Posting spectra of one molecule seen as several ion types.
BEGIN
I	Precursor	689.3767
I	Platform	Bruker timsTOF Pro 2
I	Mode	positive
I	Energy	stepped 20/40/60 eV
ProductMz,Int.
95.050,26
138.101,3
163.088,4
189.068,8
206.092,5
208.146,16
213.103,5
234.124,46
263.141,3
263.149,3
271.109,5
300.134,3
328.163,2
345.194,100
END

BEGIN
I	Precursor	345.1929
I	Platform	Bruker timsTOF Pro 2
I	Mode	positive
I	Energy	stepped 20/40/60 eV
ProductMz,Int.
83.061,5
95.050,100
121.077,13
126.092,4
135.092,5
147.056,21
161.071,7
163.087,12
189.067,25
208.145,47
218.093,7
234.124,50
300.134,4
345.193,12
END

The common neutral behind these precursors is 344.1847 from 689.3767 as [2M+H]+; 344.1856 from 345.1929 as [M+H]+.
Molecular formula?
C18H24N4O3
Top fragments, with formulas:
from the [2M+H]+ precursor, 345.194 C18H25N4O3+, 234.124 C12H16N3O2+, 208.146 C11H18N3O+, 206.092 C10H12N3O2+, 95.050 C6H7O+
Structure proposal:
CCN1C(=O)CCC(C(=O)NCc2occc2C)C1c1ccnn1C
